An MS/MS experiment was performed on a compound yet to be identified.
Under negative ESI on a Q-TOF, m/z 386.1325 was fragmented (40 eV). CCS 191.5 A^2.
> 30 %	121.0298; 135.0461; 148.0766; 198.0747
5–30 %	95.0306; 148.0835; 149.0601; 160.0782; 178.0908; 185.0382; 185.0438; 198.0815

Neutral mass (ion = [M-H]-): 386.1325 + 1.0073 = 387.1398 Da.
Tolerance 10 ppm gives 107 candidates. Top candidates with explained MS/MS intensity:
C12H21ClF3N7O2 +0.1 ppm, 100%
C11H21F3N7O3P +0.6 ppm, 100%
C20H19F2N3O3 +0.8 ppm, 100%
C10H17F4N9O3 +1.9 ppm, 100%
C17H20F3N3O4 -2.1 ppm, 100%
NOTE: C20H19F2N3O3 and C10H17F4N9O3 tie on coverage -> reporting C20H19F2N3O3 (+0.8 ppm, RDBE 12)
Reading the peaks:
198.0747 C10H10F2NO-, loss of C10H8N2O2
185.0438 C9H7F2O2-, loss of C11H11N3O
149.0601 C9H9O2-, loss of C11H9F2N3O
148.0766 C9H10NO-, loss of C11H8F2N2O2
121.0298 C7H5O2-, loss of C13H13F2N3O
95.0306 C6H4F-, loss of C14H14FN3O3
All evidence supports C20H19F2N3O3 with the connectivity N#Cc1cccc(CNC(=O)N2CCOC(c3cccc(OC(F)F)c3)C2)c1.
